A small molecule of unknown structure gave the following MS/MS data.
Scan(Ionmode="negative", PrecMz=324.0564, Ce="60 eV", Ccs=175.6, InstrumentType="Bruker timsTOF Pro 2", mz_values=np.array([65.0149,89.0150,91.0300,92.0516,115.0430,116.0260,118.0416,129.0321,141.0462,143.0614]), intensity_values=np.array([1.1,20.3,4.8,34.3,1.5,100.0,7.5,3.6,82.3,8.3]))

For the [M-H]- case the neutral comes to 324.0564 + 1.0073 = 325.0637 Da.
81 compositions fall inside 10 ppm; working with C15H11N5O2S (+1.0 ppm; RDBE 13).
Annotated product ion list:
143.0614 C9H7N2-, loss of C6H3N3O2S
141.0462 C9H5N2-, loss of C6H5N3O2S
118.0416 C6H4N3-, loss of C9H6N2O2S
116.0260 C6H2N3-, loss of C9H8N2O2S
89.0150 C5HN2-, loss of C10H9N3O2S
Possible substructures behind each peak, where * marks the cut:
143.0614 *c1cnn(-c2ccccc2)c1
141.0462 *c1cnn(-c2ccccc2)c1
118.0416 *Nc1cc(C#N)ccn1
116.0260 *Nc1cc(C#N)ccn1
What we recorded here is N-(4-cyanopyridin-2-yl)-1-phenyl-1H-pyrazole-4-sulfonamide, with formula C15H11N5O2S and SMILES c1nn(-c2ccccc2)cc1S(=O)(=O)Nc1cc(C#N)ccn1.
